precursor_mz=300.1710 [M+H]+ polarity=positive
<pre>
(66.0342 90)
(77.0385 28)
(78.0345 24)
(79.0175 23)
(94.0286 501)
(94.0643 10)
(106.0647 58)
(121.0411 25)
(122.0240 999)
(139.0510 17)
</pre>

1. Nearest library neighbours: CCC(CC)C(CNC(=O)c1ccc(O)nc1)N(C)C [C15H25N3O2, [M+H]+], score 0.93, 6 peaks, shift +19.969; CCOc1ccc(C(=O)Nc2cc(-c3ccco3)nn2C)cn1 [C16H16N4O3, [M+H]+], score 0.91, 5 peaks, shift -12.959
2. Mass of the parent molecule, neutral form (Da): 299.1634
3. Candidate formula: C17H21N3O2
4. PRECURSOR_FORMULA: C17H22N3O2+
5. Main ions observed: 122.0240 C6H4NO2+, 106.0647 C7H8N+, 94.0286 C5H4NO+, 66.0342 C4H4N+
6. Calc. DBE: 9
7. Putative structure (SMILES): c1nc(O)ccc1C(=O)NCC(Nc1ccccc1)C(C)C
8. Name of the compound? 6-hydroxy-N-[3-methyl-2-(phenylamino)butyl]pyridine-3-carboxamide
9. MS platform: Bruker timsTOF Pro 2
10. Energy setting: 60 eV
11. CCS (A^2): 174.3
